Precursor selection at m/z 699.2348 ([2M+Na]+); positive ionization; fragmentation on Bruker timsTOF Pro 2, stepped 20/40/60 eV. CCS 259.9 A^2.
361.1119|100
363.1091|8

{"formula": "C12H20F2N4O3S", "precursor_ion": "C24H40F4N8NaO6S2+"}
